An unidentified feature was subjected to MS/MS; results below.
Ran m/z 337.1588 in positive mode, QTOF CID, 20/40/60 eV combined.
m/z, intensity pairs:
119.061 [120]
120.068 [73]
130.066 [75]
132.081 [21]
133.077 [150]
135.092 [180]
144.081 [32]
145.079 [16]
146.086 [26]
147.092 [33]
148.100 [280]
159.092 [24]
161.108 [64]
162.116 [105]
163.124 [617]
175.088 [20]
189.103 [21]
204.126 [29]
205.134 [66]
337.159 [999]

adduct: [M+H]+
neutral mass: 336.1508
formula: C17H24N2O3S
groups: amide, aniline nitrogen, benzene ring
smiles: CN1CCCN(C(=O)CS(=O)(=O)C2CCCC2)c2ccccc21
